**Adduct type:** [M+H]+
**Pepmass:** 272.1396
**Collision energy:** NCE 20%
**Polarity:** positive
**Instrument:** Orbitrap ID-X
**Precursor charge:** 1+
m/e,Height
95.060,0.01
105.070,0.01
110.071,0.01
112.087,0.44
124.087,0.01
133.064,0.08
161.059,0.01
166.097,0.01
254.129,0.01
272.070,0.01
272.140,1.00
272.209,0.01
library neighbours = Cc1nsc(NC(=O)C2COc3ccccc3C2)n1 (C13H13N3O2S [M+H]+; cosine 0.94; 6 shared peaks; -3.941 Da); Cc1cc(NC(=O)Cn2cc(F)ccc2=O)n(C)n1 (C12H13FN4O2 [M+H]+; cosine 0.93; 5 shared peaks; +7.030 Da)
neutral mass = 271.1321
formula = C15H17N3O2
precursor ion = C15H18N3O2+
fragments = 133.064 C9H9O+, 112.087 C5H10N3+
groups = amide, benzene ring, pyrazole
smiles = c1cccc2c1OCC(C(=O)Nc1c(C)n[nH]c1C)C2
